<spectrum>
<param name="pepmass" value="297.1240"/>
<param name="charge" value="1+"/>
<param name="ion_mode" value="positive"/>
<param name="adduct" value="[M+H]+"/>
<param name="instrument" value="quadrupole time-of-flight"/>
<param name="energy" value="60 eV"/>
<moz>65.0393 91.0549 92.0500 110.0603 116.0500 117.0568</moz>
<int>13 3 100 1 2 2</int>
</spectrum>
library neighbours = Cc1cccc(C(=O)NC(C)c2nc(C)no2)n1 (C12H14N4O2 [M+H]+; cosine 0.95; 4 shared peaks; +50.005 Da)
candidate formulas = C17H16N2O3 (+2.1 ppm), C14H23ClF2S (-3.3 ppm), C12H17ClN6O (+5.0 ppm); 34 CHNOPSFCl formulas within 10 ppm
formula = C17H16N2O3
fragments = 92.0500 C6H6N+
diagnostic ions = 91.0549 = benzyl/tropylium
rdbe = 11
smiles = COC(=O)c1ccc2c(c1)CN(C(=O)c1ccc(C)cn1)C2
